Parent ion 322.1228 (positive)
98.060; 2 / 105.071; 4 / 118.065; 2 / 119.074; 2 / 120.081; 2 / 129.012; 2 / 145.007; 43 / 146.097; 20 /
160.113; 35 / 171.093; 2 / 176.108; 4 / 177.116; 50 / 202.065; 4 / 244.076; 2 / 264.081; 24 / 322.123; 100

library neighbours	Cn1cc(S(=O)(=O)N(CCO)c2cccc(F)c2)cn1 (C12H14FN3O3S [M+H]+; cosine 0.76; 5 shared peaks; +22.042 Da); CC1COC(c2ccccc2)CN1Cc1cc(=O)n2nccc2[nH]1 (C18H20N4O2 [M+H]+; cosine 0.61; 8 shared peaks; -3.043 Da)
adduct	[M+H]+
neutral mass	321.1147
formula	C15H19N3O3S
fragments	264.081 C12H14N3O2S+; 177.116 C11H15NO+; 160.113 C11H14N+; 146.097 C10H12N+; 145.007 C4H5N2O2S+
smiles	O=S(=O)(c1cnn(C)c1)N1CC(c2ccccc2)OCC1C
instrument	Bruker timsTOF Pro 2
collision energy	20 eV
ccs	166.7
